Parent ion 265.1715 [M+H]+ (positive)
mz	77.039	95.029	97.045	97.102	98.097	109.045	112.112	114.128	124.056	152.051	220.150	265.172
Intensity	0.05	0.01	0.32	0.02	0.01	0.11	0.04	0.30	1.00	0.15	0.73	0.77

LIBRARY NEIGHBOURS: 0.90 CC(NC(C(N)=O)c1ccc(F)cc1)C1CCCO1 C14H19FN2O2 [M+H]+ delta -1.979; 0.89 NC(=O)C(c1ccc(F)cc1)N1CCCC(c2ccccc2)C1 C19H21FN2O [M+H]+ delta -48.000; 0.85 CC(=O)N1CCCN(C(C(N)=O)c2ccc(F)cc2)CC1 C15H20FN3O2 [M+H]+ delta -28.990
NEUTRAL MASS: 264.1638
CANDIDATE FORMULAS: C15H21FN2O (+1.6 ppm), C12H22F2N2O2 (-2.7 ppm), C13H26FO2P (-4.6 ppm), C14H26ClFO (-5.3 ppm), C18H20N2 (+6.0 ppm); 9 CHNOPSFCl formulas within 10 ppm
FORMULA: C15H21FN2O
FRAGMENTS: 220.150 C14H19FN+, 124.056 C7H7FN+, 97.045 C6H6F+
NEUTRAL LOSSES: CH3NO (formamide (or NH3 + CO)) to 220.150
DIAGNOSTIC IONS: 109.045 = fluorobenzyl; 77.039 = phenyl
GROUPS: amide; tertiary amine; benzene ring; piperidine; aryl fluoride
SMILES: CC1CC(C)CN(C(C(N)=O)c2ccc(F)cc2)C1
INSTRUMENT: Bruker timsTOF Pro 2
COLLISION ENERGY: 20/40/60 eV combined
CCS: 160.6
